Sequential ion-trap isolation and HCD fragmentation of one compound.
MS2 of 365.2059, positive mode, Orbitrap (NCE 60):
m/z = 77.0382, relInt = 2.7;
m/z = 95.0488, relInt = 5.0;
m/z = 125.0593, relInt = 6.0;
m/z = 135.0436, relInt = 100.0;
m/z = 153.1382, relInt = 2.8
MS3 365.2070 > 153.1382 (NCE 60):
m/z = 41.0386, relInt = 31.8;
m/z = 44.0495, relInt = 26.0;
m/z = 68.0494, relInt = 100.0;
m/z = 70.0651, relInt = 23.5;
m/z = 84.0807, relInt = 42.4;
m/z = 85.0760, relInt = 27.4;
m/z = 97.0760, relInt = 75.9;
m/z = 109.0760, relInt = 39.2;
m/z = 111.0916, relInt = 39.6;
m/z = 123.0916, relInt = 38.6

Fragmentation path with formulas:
C19H29N2O5+ -(C10H12O5)-> C9H17N2+
Q: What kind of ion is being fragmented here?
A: [M+H]+
Q: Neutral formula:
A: C19H28N2O5
Q: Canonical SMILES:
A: O(C)C(=O)C(CC(C)C)NC(=O)CCCNC(=O)c1ccc(OC)cc1
